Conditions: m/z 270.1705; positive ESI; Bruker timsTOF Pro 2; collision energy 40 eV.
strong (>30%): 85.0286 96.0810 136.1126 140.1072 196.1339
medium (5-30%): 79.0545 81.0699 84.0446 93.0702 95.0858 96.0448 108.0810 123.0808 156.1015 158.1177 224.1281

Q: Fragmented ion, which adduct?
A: [M+H]+
Q: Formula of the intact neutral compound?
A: C14H23NO4
Q: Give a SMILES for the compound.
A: CCOC1CC1C(=O)N1CCCC(CCC(=O)O)C1
